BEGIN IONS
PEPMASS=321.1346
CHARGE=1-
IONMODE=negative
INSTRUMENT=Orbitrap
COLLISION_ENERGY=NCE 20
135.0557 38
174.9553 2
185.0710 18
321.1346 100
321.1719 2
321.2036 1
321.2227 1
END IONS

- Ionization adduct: [M-H]-
- Formula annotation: C18H18N4O2
- Report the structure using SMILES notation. O=C(NCCn1cnc(C2CC2)cc1=O)c1ccc2cc[nH]c2c1
